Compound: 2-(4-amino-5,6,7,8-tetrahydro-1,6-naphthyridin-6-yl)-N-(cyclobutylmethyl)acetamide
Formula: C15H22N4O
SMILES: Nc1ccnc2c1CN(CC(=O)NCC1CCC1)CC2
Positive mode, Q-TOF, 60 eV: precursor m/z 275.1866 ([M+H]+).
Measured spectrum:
strong (>30%): 121.0766 94.0656
medium (5-30%): 133.0760 132.0687 93.0578 93.0450 77.0386
weak (<5%): 135.0922 134.0749 131.0606 117.0573 116.0503 106.0655 104.0497 92.0501 80.0498
Collision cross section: 172.8
